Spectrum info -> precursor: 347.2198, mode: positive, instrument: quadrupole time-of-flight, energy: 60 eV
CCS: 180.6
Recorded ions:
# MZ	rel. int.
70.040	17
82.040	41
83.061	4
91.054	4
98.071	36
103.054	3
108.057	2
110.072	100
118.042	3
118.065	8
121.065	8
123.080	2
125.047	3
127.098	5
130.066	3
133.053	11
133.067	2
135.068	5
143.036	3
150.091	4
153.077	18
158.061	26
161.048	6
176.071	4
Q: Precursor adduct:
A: [M+H]+
Q: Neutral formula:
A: C17H26N6O2
Q: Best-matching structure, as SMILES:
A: CCn1cnnc1CNC(=O)NCC(c1cccc(OC)c1)N(C)C
